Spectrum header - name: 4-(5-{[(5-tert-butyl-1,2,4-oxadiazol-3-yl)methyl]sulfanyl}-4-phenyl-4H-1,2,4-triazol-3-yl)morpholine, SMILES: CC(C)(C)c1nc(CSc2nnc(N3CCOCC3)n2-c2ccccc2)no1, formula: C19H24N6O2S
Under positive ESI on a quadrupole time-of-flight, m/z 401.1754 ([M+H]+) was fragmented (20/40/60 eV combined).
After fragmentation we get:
130.0330:3 145.0759:3 183.0592:3 189.1031:8 200.0952:3 203.0395:3 205.0555:16 261.0815:2 262.0893:10 263.0970:18 286.1019:3 401.1777:100
Ion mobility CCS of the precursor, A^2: 197.7
